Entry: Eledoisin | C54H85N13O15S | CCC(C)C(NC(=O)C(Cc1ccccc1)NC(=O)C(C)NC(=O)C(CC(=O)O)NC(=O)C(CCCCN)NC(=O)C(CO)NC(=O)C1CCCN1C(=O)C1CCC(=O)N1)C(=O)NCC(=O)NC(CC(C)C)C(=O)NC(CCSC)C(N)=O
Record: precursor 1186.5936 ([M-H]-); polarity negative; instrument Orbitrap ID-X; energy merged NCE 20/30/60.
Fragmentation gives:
| m/z | rel. int. | ion |
|---|---|---|
| 110.0242 | 69 | C5H4NO2- |
| 166.0980 | 154 |  |
| 177.1027 | 56 |  |
| 201.1350 | 54 |  |
| 242.1322 | 54 |  |
| 259.1437 | 55 |  |
| 280.1767 | 62 |  |
| 354.1470 | 249 |  |
| 409.2182 | 601 |  |
| 439.2291 | 87 |  |
| 441.2119 | 999 |  |
| 728.3409 | 262 |  |
